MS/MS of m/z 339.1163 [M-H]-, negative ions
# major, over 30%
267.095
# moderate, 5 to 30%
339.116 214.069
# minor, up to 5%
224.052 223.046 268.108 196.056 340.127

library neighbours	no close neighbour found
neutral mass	340.1235
candidate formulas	C16H18F2N2O4 (+0.3 ppm), C12H14F2N8O2 (+8.2 ppm), C8H19F3N4O7 (+8.8 ppm); 69 CHNOPSFCl formulas within 10 ppm
formula	C16H18F2N2O4
fragments	267.095 C13H13F2N2O2-, 214.069 C10H10F2NO2-
smiles	CN1CC(C(=O)N(CCC(=O)O)Cc2ccc(F)c(F)c2)CC1=O
instrument	Bruker timsTOF Pro 2
collision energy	20 eV
ccs	188.6
